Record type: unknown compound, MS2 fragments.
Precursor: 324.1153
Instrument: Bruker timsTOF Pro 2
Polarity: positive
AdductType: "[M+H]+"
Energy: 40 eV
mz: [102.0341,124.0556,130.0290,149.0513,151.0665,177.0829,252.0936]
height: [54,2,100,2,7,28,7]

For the [M+H]+ case the neutral comes to 324.1153 - 1.0073 = 323.1080 Da.
How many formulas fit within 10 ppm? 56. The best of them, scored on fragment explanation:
C13H17F4N3S +0.3 ppm, 100%
C15H15F2N3O3 -0.4 ppm, 96%
C11H14FN9S +1.0 ppm, 100%
C19H18NO2P +1.6 ppm, 99%
C18H14FN3O2 +3.2 ppm, 100%
Peak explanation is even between C18H14FN3O2 and C13H17F4N3S. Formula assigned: C18H14FN3O2 (+3.2 ppm, RDBE 13).
Fragment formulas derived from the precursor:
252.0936 C15H11FN3+, loss of C3H4O2
177.0829 C10H10FN2+, loss of C8H5NO2
151.0665 C8H8FN2+, loss of C10H7NO2
130.0290 C8H4NO+, loss of C10H11FN2O
102.0341 C7H4N+, loss of C11H11FN2O2
Assign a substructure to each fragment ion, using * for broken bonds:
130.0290 *C(=O)c1cccc(C#N)c1
102.0341 *c1cccc(C#N)c1
Solution: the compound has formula C18H14FN3O2 and SMILES CN1C(=O)CCN(C(=O)c2cccc(C#N)c2)c2ccc(F)cc21.
